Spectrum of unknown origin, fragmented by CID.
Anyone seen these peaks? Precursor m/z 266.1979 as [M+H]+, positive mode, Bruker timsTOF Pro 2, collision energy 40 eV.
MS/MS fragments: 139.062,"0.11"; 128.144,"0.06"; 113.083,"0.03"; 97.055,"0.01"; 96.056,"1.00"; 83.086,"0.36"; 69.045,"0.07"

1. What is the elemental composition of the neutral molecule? C13H23N5O
2. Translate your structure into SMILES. C1(N(CC)C(=O)NCc2ncn(C)n2)CC(C)(C)C1
